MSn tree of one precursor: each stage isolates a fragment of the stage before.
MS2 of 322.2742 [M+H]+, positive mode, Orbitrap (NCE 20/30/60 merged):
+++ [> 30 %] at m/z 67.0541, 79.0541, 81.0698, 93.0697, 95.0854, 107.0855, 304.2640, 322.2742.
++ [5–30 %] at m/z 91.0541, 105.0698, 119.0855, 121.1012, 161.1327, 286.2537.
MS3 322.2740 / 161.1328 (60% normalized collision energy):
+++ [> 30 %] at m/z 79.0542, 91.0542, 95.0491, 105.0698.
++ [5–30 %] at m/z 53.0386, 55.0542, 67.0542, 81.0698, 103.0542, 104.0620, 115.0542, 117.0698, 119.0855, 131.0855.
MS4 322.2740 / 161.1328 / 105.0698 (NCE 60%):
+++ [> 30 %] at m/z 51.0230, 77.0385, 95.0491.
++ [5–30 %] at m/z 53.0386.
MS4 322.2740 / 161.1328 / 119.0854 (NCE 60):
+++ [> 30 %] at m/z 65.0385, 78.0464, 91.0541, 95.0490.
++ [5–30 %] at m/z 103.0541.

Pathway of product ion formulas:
C20H36NO2+, minus C8H19NO2 gives C12H17+, minus C4H8 gives C8H9+
C20H36NO2+, minus C8H19NO2 gives C12H17+, minus C3H6 gives C9H11+
Question: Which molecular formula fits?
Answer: C20H35NO2
Question: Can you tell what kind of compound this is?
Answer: Organic oxygen compounds / Organooxygen compounds
Question: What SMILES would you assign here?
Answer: C=C1CCC2C(CN)C(C3(C)CCC(O)CC3CO)CCC12C
Question: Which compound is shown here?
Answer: rosiptor
